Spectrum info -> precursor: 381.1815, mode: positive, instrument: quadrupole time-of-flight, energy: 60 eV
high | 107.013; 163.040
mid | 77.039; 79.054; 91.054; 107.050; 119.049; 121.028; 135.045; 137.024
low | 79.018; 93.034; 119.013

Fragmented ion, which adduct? [M+H]+. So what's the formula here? C22H24N2O4. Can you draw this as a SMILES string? Cc1cccc(C(=O)N2CCCN(C(=O)c3cccc4c3OCCO4)CC2)c1.
